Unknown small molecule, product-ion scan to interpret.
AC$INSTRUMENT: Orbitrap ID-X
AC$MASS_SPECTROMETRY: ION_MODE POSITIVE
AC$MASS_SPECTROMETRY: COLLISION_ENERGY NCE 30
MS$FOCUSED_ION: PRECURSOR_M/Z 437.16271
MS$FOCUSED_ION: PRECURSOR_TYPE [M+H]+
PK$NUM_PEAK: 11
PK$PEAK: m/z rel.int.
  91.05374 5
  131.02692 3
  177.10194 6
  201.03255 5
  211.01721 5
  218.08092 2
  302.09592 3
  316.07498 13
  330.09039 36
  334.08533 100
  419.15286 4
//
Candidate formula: C23H24N4O3S. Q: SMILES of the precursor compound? Cc1ccc(NC(=O)c2cnc(SCC(=O)NCc3ccccc3)n(C)c2=O)cc1C.
